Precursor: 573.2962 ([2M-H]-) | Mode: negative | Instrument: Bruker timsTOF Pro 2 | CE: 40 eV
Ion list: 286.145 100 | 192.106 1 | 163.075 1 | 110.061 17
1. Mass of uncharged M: 287.1521
2. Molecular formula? C17H21NO3
3. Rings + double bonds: 8
4. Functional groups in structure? carboxylic acid; amide; benzene ring
5. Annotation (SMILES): Cc1cccc(CC(CNC(=O)C2CC=CC2)C(=O)O)c1
